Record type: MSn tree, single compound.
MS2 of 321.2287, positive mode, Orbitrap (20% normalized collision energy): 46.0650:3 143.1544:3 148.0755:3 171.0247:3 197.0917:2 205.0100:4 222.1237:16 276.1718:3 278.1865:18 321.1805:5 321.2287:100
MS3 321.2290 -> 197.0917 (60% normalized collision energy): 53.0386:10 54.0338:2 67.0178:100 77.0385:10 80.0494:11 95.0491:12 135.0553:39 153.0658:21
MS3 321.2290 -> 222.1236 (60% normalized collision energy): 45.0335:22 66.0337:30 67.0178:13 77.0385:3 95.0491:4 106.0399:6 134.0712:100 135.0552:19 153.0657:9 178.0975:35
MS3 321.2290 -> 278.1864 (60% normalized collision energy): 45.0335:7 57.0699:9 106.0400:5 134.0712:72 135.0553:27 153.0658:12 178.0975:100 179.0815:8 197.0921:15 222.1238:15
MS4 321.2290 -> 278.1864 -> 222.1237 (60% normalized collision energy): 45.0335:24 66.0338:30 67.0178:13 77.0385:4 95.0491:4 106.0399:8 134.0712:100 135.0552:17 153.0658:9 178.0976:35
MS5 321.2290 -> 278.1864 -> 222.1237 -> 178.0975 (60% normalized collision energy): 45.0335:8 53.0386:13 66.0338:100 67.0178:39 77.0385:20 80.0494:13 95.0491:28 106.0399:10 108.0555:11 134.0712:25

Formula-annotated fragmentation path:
C17H29N4O2+ -(C6H13N)-> C11H16N3O2+
C17H29N4O2+ -(C2H5N)-> C15H24N3O2+ -(C4H8)-> C11H16N3O2+ -(C2H4O)-> C9H12N3O+
What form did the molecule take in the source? [M+H]+. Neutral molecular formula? C17H28N4O2. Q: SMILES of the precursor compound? CC(C)CN1CCN(C(=O)c2n[nH]c3c2CC(C)OC3C)CC1.
